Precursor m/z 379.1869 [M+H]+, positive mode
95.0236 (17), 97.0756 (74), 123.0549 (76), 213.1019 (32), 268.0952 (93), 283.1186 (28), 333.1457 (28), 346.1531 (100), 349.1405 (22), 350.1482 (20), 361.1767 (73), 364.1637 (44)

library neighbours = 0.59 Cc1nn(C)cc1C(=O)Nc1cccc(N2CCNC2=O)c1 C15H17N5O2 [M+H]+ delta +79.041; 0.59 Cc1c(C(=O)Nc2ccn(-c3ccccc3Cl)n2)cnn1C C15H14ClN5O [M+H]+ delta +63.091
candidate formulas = C19H32ClFO2S (+0.2 ppm), C12H23F5N6O2 (-1.7 ppm), C20H22N6O2 (-2.1 ppm), C16H30ClF3O4 (+3.0 ppm), C15H30F3O5P (+3.5 ppm); 42 CHNOPSFCl formulas within 5 ppm
formula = C20H22N6O2
fragments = 364.1637 C19H20N6O2+, 361.1767 C20H21N6O+, 346.1531 C19H18N6O+, 333.1457 C18H17N6O+, 283.1186 C15H15N4O2+, 268.0952 C14H12N4O2+, 123.0549 C6H7N2O+, 97.0756 C5H9N2+
neutral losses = CH3 (a methyl radical) to 364.1637, H2O (water) to 361.1767
name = 1-ethyl-N-[3-(1-ethyl-4-methoxy-1H-indol-2-yl)-1H-pyrazol-5-yl]-1H-pyrazole-5-carboxamide
smiles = CCn1nccc1C(=O)Nc1cc(-c2cc3c(OC)cccc3n2CC)[nH]n1
instrument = Orbitrap ID-X
collision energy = NCE 45
